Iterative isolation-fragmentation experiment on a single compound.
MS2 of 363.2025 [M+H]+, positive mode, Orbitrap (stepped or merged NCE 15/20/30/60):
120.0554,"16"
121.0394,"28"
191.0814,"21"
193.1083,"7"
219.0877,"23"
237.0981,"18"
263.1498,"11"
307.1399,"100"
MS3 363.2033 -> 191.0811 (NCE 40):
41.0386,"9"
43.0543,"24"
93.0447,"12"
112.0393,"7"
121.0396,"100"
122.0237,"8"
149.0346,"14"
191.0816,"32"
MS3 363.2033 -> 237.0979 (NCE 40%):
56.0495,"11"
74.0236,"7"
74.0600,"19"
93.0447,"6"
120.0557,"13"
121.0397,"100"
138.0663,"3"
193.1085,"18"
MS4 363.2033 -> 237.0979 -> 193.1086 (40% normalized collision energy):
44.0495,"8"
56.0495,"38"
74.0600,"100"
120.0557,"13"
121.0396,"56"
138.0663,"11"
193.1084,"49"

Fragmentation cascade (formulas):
C18H27N4O4+ -(C8H16N2O2)-> C10H11N2O2+
C18H27N4O4+ -(C8H14O)-> C10H13N4O3+ -(CO2)-> C9H13N4O+
1. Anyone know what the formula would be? C18H26N4O4
2. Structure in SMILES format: CC(C)C(=O)Nc1ncccc1C(=O)NC1CN(C(=O)OC(C)(C)C)C1
3. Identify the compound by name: tert-butyl 3-[2-(2-methylpropanamido)pyridine-3-amido]azetidine-1-carboxylate
